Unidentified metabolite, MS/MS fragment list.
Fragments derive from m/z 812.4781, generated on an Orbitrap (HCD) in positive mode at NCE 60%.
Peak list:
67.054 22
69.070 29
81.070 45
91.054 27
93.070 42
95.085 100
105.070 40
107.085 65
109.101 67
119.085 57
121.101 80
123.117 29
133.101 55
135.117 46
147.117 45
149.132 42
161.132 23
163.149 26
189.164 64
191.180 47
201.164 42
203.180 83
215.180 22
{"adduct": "[M+NH4]+", "formula": "C42H66O14", "smiles": "CC1(C)CCC2(C(=O)OC3OC(CO)C(O)C(O)C3O)CCC3(C)C(=CCC4C5(C)CCC(OC6OC(C(=O)O)C(O)C(O)C6O)C(C)(C)C5CCC43C)C2C1", "name": "Wedelin"}
